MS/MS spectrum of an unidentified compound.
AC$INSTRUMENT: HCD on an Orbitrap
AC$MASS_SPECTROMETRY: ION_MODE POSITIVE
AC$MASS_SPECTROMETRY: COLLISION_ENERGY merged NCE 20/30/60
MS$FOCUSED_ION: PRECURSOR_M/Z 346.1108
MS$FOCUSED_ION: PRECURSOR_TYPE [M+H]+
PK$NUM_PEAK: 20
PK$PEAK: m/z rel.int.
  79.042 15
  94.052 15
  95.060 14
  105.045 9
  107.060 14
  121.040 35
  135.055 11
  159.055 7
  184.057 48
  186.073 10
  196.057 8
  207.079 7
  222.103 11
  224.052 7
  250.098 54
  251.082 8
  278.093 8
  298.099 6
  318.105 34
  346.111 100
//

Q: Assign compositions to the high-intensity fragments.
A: 159.055 C9H7N2O+, 121.040 C6H5N2O+, 105.045 C6H5N2+, 95.060 C5H7N2+
Q: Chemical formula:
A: C16H13F2N5O2
Q: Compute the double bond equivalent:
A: 12
Q: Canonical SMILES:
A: Cc1c(C(=O)Nc2cccnc2)nnn1-c1ccc(OC(F)F)cc1
Q: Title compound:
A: 1-[4-(difluoromethoxy)phenyl]-5-methyl-N-(3-pyridinyl)-1H-1,2,3-triazole-4-carboxamide
